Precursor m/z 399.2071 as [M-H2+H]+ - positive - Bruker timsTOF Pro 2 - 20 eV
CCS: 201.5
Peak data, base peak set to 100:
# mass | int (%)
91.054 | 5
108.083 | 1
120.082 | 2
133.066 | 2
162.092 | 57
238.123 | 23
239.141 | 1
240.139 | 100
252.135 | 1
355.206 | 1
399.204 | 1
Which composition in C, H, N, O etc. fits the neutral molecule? C26H28N2O2. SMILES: CC(=O)Nc1cccc(C(C)N(Cc2ccccc2)C(=O)CCc2ccccc2)c1.
